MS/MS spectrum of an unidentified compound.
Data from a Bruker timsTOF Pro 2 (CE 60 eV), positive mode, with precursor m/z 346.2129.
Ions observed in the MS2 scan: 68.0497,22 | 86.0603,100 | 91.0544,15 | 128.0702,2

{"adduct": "[M+H]+", "formula": "C19H27N3O3", "groups": "amide; alcohol; tertiary amine; benzene ring; piperazine; pyrrolidine", "smiles": "CC(=O)N1CC(O)CC1C(=O)N1CCN(Cc2ccccc2)CC1C", "name": "1-[(2R,4S)-2-(4-benzyl-2-methylpiperazine-1-carbonyl)-4-hydroxypyrrolidin-1-yl]ethan-1-one"}
